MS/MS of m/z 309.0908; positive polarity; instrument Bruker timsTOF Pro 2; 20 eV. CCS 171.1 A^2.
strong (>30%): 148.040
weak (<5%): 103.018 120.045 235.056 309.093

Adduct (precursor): [M+H]+
Elemental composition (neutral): C14H16N2O4S
Assigned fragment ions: 148.040 C8H6NO2+
Molecular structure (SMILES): O=C(OCC)C1CSCN1C(=O)c1ccc(C(N)=O)cc1
